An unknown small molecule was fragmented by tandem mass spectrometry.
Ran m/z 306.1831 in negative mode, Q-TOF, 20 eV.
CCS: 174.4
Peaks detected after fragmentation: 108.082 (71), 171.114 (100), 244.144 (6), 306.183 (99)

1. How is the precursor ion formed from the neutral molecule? [M-H]-
2. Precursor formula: C16H24N3O3-
3. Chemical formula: C16H25N3O3
4. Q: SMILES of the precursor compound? CCCc1[nH]ccc1C(=O)N1CCCC1(COC)C(=O)NC
